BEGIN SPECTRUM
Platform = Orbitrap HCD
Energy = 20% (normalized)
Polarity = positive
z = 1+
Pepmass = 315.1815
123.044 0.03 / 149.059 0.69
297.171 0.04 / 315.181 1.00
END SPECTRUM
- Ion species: [M+H]+
- Elemental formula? C17H22N4O2
- Give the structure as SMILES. CCOc1ccc(C(=O)NCc2cc(C)nc(N(C)C)n2)cc1
